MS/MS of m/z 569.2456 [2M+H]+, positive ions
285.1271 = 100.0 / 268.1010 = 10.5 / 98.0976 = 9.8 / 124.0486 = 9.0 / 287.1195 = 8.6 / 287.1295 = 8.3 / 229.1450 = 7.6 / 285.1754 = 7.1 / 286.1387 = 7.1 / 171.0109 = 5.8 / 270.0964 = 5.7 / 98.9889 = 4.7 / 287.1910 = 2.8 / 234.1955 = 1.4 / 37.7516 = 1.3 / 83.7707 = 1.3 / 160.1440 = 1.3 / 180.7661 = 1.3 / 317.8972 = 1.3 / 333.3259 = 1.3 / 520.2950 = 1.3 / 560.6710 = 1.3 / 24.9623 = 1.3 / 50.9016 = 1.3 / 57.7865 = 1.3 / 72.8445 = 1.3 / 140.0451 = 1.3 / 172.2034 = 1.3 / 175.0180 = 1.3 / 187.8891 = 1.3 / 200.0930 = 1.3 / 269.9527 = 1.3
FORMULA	C13H20N2O3S
FRAGMENTS	268.1010 C13H18NO3S+; 171.0109 C7H7O3S+; 98.0976 C6H12N+
SMILES	COc1ccccc1S(=O)(=O)NCCC1CCNC1
INSTRUMENT	Bruker timsTOF Pro 2
COLLISION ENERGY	stepped 20/40/60 eV
CCS	233.6
